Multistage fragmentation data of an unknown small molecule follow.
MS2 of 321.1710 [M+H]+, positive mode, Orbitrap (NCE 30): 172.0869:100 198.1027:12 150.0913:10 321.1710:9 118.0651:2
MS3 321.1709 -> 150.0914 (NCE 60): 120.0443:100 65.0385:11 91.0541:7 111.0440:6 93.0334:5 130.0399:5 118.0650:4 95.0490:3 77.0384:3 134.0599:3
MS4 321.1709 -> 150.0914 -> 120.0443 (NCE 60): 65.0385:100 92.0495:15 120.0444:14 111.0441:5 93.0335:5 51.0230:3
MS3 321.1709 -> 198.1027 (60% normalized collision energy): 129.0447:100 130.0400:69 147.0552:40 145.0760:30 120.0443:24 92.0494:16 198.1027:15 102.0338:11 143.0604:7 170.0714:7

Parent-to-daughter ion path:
C19H21N4O+ -(C10H9N3)-> C9H12NO+ -(C2H6)-> C7H6NO+
C19H21N4O+ -(C7H9NO)-> C12H12N3+
Question: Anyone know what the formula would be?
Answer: C19H20N4O
Question: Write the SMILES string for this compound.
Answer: COc1ccccc1N1CCN(c2cnc3ccccc3n2)CC1
